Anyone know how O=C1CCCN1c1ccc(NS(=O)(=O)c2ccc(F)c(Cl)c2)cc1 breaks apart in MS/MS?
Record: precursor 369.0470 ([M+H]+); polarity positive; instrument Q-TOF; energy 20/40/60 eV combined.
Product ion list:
data = [(175.0874,100),(369.0476,48,"C16H15ClFN2O3S+"),(107.0607,16,"C6H7N2+"),(147.0920,11,"C9H11N2+"),(132.0810,11,"C9H10N+"),(148.0990,7),(133.0778,6),(69.0336,6,"C4H5O+"),(121.0763,6,"C7H9N2+"),(119.0607,5,"C7H7N2+"),(105.0699,3),(117.0572,3,"C8H7N+"),(149.0837,3)]
Collision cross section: 186.3
